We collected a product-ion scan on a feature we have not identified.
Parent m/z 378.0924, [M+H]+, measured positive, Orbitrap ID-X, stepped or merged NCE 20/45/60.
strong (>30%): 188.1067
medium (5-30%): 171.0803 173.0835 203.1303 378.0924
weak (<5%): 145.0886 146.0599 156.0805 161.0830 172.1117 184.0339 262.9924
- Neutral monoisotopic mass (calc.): 377.0852
- State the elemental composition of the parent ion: C19H21ClNO3S+
- Major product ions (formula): 203.1303 C13H17NO+, 188.1067 C12H14NO+, 171.0803 C12H11O+
- Determine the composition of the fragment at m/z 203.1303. C13H17NO+
- Interpret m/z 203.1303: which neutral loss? C6H4ClO2S
- Composition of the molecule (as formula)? C19H20ClNO3S
- Calc. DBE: 10
- Which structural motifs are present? methoxy, aniline nitrogen, sulfonamide, benzene ring, aryl chloride
- Please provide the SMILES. COc1cccc2c1N(S(=O)(=O)c1ccc(Cl)cc1)C(C)(C)C=C2C
- What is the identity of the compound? 1-[(4-chlorophenyl)sulfonyl]-2,2,4-trimethyl-1,2-dihydro-8-quinolinyl methyl ether
